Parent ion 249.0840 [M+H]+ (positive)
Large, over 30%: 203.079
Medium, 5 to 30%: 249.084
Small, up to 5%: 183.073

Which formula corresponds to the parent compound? C10H11F3N2O2. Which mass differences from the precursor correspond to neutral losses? CH2O2 (formic acid (or H2O + CO)) to 203.079. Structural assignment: C1CCc2c(C(F)(F)F)nn(C(C)C(=O)O)c21. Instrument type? Orbitrap ID-X. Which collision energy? NCE 30.
